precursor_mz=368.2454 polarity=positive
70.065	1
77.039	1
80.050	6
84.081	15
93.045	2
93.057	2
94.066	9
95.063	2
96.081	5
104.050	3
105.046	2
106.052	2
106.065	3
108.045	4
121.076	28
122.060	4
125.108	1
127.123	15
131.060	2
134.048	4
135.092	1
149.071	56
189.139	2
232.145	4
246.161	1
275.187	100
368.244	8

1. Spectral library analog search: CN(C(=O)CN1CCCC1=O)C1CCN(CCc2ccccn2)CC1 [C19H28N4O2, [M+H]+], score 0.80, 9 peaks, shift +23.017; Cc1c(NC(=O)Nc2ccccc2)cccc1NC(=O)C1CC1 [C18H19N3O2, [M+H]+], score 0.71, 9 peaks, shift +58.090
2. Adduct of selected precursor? [M+H]+
3. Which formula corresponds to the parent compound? C21H29N5O
4. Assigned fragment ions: 275.187 C15H23N4O+; 149.071 C8H9N2O+; 127.123 C7H15N2+; 121.076 C7H9N2+; 84.081 C5H10N+
5. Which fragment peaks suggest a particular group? 84.081 = tetrahydropyridinium (piperidine type)
6. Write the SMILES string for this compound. CN(C(=O)C1CC1c1cnn(C)c1)C1CCN(CCc2ccncc2)CC1
7. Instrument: Bruker timsTOF Pro 2
8. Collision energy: stepped 20/40/60 eV
9. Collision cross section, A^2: 194.7
